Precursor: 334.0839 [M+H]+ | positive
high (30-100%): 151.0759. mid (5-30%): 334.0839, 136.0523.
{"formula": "C13H14F3N3O2S", "smiles": "COc1cccc(CNc2nnc(CC(F)(F)F)s2)c1OC", "name": "N-[(2,3-dimethoxyphenyl)methyl]-5-(2,2,2-trifluoroethyl)-1,3,4-thiadiazol-2-amine", "instrument": "Bruker timsTOF Pro 2", "collision_energy": "20 eV", "ccs": "170.4"}
